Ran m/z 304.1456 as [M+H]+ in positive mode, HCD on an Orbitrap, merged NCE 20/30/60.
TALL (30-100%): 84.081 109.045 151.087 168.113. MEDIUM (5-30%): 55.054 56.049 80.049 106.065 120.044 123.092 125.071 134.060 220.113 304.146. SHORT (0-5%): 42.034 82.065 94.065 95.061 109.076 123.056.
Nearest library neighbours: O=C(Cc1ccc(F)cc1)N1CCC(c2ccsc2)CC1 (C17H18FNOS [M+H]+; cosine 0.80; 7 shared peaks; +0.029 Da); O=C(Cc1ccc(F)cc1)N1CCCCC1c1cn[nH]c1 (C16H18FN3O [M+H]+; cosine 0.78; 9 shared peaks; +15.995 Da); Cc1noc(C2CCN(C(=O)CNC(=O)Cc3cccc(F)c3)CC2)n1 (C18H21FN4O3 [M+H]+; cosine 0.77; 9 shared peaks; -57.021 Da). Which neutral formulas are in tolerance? C16H18FN3O2 (+0.1 ppm), C7H20F2N7O2P (-0.3 ppm), C11H19ClFN7 (+2.9 ppm); 14 CHNOPSFCl formulas within 5 ppm. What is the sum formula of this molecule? C16H18FN3O2. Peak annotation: 168.113 C8H14N3O+; 151.087 C8H11N2O+; 109.045 C7H6F+; 106.065 C7H8N+; 84.081 C5H10N+. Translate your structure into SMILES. Nc1cc(C2CCN(C(=O)Cc3cccc(F)c3)CC2)no1. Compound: 1-[4-(5-AMINO-1,2-OXAZOL-3-YL)PIPERIDIN-1-YL]-2-(3-FLUOROPHENYL)ETHAN-1-ONE.
